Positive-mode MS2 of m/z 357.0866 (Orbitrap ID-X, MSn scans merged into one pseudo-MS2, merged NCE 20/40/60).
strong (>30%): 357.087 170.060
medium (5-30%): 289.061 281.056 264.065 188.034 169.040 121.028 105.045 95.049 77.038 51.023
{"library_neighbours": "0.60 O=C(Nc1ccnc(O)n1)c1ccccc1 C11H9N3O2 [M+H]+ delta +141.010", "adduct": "[M+H]+", "neutral_mass": "356.0797", "formula": "C21H12N2O4", "smiles": "O=c1c2ccccc2oc2nc(-c3ccco3)n(-c3ccccc3)c(=O)c12"}
